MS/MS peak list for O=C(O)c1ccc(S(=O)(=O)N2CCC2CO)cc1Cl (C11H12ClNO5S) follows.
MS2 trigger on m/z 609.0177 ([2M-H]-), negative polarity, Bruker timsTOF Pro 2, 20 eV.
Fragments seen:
moz=174.9626, rel=3.1, label=C6H4ClO2S-
moz=231.9850, rel=9.2, label=C8H7ClNO3S-
moz=260.0159, rel=31.0, label=C10H11ClNO3S-
moz=304.0056, rel=100.0, label=C11H11ClNO5S-
CCS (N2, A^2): 220.5
